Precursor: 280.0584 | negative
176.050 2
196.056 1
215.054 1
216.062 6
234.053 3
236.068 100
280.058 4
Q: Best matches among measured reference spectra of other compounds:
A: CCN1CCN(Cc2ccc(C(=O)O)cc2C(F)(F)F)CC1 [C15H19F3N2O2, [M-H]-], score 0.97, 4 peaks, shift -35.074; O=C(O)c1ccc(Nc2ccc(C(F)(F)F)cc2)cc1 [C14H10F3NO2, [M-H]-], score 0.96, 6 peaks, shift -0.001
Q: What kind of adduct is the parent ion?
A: [M-H]-
Q: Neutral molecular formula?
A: C14H10F3NO2
Q: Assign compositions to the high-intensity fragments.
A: 236.068 C13H9F3N-, 216.062 C13H8F2N-
Q: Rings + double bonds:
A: 9
Q: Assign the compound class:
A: Benzene and substituted derivatives / Benzoic acids and derivatives
Q: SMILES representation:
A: O=C(O)c1ccccc1Nc1cccc(C(F)(F)F)c1
Q: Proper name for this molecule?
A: flufenamic acid
Q: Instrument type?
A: Orbitrap ID-X
Q: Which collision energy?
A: NCE 30
